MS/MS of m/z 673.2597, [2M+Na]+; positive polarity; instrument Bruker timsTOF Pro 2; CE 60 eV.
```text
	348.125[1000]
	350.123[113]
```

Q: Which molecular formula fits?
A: C16H23NO4S
Q: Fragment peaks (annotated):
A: 348.125 C16H23NNaO4S+
